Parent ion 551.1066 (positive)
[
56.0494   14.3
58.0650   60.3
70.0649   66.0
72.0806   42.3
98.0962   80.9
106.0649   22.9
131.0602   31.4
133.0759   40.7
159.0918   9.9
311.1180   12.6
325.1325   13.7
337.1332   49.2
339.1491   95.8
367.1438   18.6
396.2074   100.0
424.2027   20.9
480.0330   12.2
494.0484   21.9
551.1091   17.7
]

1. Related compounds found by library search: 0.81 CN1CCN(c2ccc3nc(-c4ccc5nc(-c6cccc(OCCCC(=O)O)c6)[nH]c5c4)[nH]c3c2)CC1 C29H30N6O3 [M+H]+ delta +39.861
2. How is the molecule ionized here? [M+H]+
3. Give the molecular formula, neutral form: C25H23IN6O
4. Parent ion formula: C25H24IN6O+
5. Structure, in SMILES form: CN1CCN(c2ccc3nc(-c4ccc5nc(-c6ccc(O)c(I)c6)[nH]c5c4)[nH]c3c2)CC1
6. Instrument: Orbitrap ID-X
7. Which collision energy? 60% (normalized)
